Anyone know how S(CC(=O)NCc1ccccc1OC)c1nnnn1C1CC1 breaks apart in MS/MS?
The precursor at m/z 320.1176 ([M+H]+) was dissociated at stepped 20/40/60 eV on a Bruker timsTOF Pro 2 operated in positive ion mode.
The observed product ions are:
Product m/z & intensity [%] & ion \\
65.039 & 3 & C5H5+ \\
91.055 & 88 & C7H7+ \\
93.070 & 8 & C7H9+ \\
121.065 & 100 & C8H9O+ \\
183.034 & 3 & C6H7N4OS+ \\
